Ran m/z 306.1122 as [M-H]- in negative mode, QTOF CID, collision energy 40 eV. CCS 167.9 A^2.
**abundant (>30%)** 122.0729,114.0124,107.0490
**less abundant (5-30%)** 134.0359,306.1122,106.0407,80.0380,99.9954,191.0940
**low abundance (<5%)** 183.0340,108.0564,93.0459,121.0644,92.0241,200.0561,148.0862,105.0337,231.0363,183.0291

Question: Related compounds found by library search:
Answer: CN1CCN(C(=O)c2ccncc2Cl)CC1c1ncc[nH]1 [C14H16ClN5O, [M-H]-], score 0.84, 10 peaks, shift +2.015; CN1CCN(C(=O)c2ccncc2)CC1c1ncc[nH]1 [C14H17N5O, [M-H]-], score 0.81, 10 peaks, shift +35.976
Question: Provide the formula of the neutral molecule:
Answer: C14H18ClN5O
Question: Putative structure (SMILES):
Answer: n1cc[nH]c1C1CN(C(=O)c2cc(Cl)cn2C)CCN1C
Question: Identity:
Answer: 4-(4-chloro-1-methyl-1H-pyrrole-2-carbonyl)-2-(1H-imidazol-2-yl)-1-methylpiperazine
